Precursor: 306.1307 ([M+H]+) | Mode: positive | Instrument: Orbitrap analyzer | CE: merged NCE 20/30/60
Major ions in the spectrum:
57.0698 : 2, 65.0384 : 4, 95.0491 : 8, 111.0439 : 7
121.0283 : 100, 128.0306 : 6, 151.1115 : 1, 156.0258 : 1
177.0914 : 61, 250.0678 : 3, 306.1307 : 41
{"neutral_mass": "305.1227", "precursor_ion": "C17H18F2NO2+", "fragments": "177.0914 C11H13O2+; 128.0306 C6H4F2N+; 121.0283 C7H5O2+; 95.0491 C6H7O+; 65.0384 C5H5+", "formula": "C17H17F2NO2", "rdbe": "9", "class": "Benzene and substituted derivatives / Anilides", "groups": "amide; benzene ring; aryl fluoride", "smiles": "c1(C(=O)Nc2ccc(F)cc2F)ccc(OCCCC)cc1"}
